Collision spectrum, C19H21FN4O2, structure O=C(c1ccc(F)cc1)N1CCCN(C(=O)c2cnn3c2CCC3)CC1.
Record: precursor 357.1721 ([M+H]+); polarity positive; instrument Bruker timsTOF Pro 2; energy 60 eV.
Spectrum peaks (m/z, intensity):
S (above 30% of base peak): 135.0558 [C7H7N2O+]. M (5-30%): 80.0495 [C5H6N+], 107.0607 [C6H7N2+]. W (below 5%): 95.0297 [C6H4F+], 123.0245 [C7H4FO+].
Ion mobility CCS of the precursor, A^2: 179.8
